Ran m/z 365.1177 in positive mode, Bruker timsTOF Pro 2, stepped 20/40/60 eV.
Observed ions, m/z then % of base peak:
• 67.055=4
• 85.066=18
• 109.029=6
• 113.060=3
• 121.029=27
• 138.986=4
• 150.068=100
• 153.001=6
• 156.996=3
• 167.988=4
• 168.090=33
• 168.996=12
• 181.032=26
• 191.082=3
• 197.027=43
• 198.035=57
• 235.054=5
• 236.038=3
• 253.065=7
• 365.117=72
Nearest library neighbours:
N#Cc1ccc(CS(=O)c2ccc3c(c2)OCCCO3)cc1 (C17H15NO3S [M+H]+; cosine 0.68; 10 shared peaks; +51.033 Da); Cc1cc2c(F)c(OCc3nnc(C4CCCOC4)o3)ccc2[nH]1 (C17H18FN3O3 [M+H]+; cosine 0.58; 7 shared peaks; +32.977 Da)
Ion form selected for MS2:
[M+H]+
Possible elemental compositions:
C9H20Cl2F2N8O (-0.3 ppm), C17H20N2O5S (+3.1 ppm), C17H20F4O2S (-4.4 ppm), C15H17ClF4N4 (+7.2 ppm), C12H25ClO10 (-8.8 ppm); 122 CHNOPSFCl formulas within 10 ppm
What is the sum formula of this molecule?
C17H20N2O5S
Putative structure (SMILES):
O=S(Cc1noc(C2CCOCC2)n1)c1ccc2c(c1)OCCCO2
